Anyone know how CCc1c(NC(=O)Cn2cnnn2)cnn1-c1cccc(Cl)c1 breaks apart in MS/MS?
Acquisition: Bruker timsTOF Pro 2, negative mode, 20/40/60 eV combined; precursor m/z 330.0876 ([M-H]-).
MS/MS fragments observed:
164.015 9
193.054 3
220.065 4
221.049 100
248.059 3
275.070 7
302.082 66
330.087 11
